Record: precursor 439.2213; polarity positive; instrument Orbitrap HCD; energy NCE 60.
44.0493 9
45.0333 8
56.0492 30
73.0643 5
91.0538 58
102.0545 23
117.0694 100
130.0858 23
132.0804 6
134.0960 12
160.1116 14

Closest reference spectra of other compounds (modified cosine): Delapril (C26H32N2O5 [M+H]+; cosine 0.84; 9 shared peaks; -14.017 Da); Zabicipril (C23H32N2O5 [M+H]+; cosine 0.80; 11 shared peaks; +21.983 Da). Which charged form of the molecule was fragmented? [M+H]+. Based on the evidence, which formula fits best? C25H30N2O5. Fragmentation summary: 117.0694 C9H9+, 91.0538 C7H7+, 56.0492 C3H6N+. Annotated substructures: carboxylic acid; ester; amide; secondary amine; benzene ring. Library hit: quinapril. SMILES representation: CCOC(=O)C(CCc1ccccc1)NC(C)C(=O)N1Cc2ccccc2CC1C(=O)O.
